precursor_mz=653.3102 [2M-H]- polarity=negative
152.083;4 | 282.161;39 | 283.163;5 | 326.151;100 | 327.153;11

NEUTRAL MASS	327.1583
FORMULA	C18H21N3O3
FRAGMENTS	326.151 C18H20N3O3-, 282.161 C17H20N3O-, 152.083 C7H10N3O-
RDBE	10
SMILES	Cn1nccc1C(NC(=O)CC1CCc2ccccc2C1)C(=O)O
INSTRUMENT	Bruker timsTOF Pro 2
COLLISION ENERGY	20 eV
CCS	257.2
